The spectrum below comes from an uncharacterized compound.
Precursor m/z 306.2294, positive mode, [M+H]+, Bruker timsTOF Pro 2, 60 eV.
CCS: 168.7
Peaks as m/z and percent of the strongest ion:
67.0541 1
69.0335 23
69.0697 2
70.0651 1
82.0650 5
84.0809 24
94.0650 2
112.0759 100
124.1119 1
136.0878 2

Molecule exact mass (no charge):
305.2216
Fragment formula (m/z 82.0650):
C5H8N+
Anything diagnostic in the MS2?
84.0809 = tetrahydropyridinium (piperidine type)
Give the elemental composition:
C16H27N5O
What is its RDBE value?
6
What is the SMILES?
Cc1nc(C)n(CC2CCCN(CCN3CCCC3=O)C2)n1
